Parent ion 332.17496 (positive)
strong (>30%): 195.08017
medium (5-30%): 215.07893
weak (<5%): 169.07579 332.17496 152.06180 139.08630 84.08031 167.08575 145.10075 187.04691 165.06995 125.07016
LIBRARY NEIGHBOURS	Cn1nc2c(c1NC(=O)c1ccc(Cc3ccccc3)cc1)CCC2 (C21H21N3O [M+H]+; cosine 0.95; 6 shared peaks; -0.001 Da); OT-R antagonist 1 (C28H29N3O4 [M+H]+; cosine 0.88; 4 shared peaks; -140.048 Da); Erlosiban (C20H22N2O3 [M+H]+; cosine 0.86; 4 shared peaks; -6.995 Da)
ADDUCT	[M+H]+
CANDIDATE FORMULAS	C11H27FN3O5P (+1.4 ppm), C21H21N3O (-2.4 ppm), C13H23ClFN7 (-3.2 ppm), C10H26FN5O4S (-3.8 ppm), C8H20F3N9O2 (-4.6 ppm); 18 CHNOPSFCl formulas within 5 ppm
FORMULA	C21H21N3O
RDBE	13
SMILES	c1(C(CC(=O)Nc2nc(C)cc(C)n2)c2ccccc2)ccccc1
INSTRUMENT	Orbitrap ID-X
COLLISION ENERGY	45% (normalized)
